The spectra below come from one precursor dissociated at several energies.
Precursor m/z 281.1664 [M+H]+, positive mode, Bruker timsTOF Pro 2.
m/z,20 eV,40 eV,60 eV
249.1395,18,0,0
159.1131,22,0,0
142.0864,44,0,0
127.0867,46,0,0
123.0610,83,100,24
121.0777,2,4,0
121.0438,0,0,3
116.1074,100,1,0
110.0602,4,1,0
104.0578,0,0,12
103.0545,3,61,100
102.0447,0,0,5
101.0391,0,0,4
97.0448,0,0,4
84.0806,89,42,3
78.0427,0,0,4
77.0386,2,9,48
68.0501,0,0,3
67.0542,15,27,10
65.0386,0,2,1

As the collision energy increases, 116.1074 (C6H14NO+) gives way to 103.0545 (C8H7+) as the dominant ion.
Q: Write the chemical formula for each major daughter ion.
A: 249.1395 C14H18FN2O+; 159.1131 C7H15N2O2+; 142.0864 C7H12NO2+; 127.0867 C6H11N2O+; 123.0610 C8H8F+; 116.1074 C6H14NO+; 103.0545 C8H7+; 84.0806 C5H10N+
Q: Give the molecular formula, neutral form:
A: C15H21FN2O2
Q: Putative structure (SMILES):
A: c1(F)ccc(C(C)NC(=O)NCC2CC(OC)C2)cc1
